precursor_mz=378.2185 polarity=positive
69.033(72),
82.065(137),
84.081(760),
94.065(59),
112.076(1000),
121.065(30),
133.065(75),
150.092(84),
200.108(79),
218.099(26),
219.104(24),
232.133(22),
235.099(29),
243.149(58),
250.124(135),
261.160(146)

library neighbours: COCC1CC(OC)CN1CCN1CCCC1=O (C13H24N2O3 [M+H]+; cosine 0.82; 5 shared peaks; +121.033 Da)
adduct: [M+H]+
formula: C23H27N3O2
precursor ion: C23H28N3O2+
fragments: 261.160 C15H21N2O2+; 250.124 C17H16NO+; 112.076 C6H10NO+; 84.081 C5H10N+; 82.065 C5H8N+
smiles: C1(C(=O)NCC(c2ccc(OC)cc2)c2c[nH]c3ccccc23)CCN(C)C1
instrument: Bruker timsTOF Pro 2
collision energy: 40 eV
ccs: 195.5
